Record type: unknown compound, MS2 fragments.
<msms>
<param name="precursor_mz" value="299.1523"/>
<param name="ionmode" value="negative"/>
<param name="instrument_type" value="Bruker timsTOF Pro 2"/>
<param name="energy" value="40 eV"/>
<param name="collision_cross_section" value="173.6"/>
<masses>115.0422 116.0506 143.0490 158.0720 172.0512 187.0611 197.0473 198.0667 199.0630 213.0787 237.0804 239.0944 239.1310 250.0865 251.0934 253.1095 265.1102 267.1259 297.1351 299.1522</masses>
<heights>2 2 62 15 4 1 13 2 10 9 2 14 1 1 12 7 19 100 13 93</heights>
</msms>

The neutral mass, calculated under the [M-H]- assumption, is 299.1523 + 1.0073 = 300.1596 Da.
Only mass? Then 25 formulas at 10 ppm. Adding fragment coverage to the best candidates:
C16H20N4O2 +3.2 ppm, 73%
C12H25FO7 +3.8 ppm, 53%
C16H28OS2 +4.7 ppm, 60%
C8H24N6O4S +5.3 ppm, 51%
C9H17FN10O +8.3 ppm, 46%
The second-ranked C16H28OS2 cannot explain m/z 116.0506, whereas C16H20N4O2 assigns it as C8H6N-.
On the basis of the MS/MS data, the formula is C16H20N4O2 (+3.2 ppm; 9 rings and double bonds).
Annotated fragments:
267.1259 C15H15N4O-, loss of methanol (CH4O)
265.1102 C15H13N4O-, loss of CH6O
251.0934 C14H11N4O-, loss of C2H8O
239.0944 C13H11N4O-, loss of C3H8O
199.0630 C10H7N4O-, loss of C6H12O
197.0473 C10H5N4O-, loss of C6H14O
143.0490 C10H7O-, loss of C6H12N4O
Substructure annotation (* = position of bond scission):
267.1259 *C1CN(C(=O)c2cccc(-c3ncn[nH]3)c2)CCC1C
251.0934 *C1CCN(C(=O)c2cccc(-c3ncn[nH]3)c2)CC1*
239.0944 *C(C)CCN(*)C(=O)c1cccc(-c2ncn[nH]2)c1
It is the C16H20N4O2 compound drawn as COC1CN(C(=O)c2cccc(-c3ncn[nH]3)c2)CCC1C.
